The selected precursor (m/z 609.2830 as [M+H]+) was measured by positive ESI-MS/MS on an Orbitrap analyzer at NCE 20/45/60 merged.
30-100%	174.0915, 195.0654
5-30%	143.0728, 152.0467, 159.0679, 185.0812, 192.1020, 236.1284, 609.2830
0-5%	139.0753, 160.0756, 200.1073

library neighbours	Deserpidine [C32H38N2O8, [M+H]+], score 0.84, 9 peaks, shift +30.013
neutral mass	608.2734
candidate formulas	C31H42F6O3S (-0.3 ppm), C33H49ClO4S2 (-0.6 ppm), C40H34F2N4 (+0.9 ppm), C33H40N2O9 (+3.9 ppm), C28H45N6O3PS2 (+4.1 ppm); 275 CHNOPSFCl formulas within 5 ppm
formula	C33H40N2O9
class	Alkaloids and derivatives > Yohimbine alkaloids
smiles	c1cc2c3c([nH]c2cc1OC)C1CC2C(CC(OC(=O)c4cc(OC)c(OC)c(OC)c4)C(OC)C2C(=O)OC)CN1CC3
name	reserpine
reported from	Rauvolfia serpentina, Rauvolfia verticillata and others
